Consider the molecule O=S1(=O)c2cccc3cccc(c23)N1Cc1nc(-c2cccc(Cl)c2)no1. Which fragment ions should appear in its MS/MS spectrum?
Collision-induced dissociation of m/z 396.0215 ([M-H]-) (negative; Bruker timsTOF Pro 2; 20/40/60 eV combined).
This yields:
152.049 5
152.052 6 C11H6N-
168.045 100
216.009 4
216.013 8 C11H6NO2S-
396.028 5
